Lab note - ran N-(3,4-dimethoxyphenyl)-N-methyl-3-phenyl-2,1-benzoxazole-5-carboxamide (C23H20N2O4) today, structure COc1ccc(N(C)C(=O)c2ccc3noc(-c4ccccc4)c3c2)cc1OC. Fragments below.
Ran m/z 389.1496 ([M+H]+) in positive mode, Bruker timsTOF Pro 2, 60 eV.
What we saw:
Ion m/z: 77.039; 105.034; 139.055; 151.063; 166.066; 194.060; 222.055
Abund: 6; 7; 77; 6; 100; 30; 8
assignment: C6H5+; C7H5O+; -; C8H9NO2+; C12H8N+; C13H8NO+; C14H8NO2+
CCS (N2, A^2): 191.2
